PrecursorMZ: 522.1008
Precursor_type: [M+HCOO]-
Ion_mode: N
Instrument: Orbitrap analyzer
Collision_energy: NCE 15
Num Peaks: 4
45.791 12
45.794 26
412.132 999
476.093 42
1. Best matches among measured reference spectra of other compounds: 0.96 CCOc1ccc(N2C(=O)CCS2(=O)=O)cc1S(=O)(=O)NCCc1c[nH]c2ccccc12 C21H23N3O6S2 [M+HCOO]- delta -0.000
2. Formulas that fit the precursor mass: C21H23N3O6S2 (-0.5 ppm), C21H20F5NO4S (-1.5 ppm), C20H19F4NO8 (-4.4 ppm); 189 CHNOPSFCl formulas within 5 ppm
3. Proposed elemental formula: C21H23N3O6S2
4. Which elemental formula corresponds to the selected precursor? C22H24N3O8S2-
5. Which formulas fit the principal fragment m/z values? 476.093 C21H22N3O6S2-, 412.132 C21H22N3O4S-
6. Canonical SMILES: COc1ccc(N2C(=O)C(C)CS2(=O)=O)cc1S(=O)(=O)NCCc1c[nH]c2ccccc12
